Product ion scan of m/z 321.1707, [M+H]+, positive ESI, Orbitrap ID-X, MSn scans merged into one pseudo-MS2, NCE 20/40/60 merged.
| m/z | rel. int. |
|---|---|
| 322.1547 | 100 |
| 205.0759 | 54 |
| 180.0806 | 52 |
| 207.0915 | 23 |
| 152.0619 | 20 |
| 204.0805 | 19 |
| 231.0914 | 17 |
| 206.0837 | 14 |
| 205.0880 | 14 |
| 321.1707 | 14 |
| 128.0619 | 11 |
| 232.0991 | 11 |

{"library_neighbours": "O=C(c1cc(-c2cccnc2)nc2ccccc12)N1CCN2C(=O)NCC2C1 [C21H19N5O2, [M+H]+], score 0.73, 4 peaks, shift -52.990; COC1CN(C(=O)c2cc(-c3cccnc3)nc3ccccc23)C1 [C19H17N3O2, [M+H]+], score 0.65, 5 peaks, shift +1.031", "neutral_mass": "320.1637", "formula": "C19H20N4O", "precursor_ion": "C19H21N4O+", "fragments": "231.0914 C16H11N2+, 207.0915 C14H11N2+, 206.0837 C14H10N2+, 205.0759 C14H9N2+, 204.0805 C15H10N+", "class": "Piperidines / Phenylpiperidines", "smiles": "NC(=O)c1cccc2cn(-c3ccc(C4CCCNC4)cc3)nc12", "name": "Niraparib"}
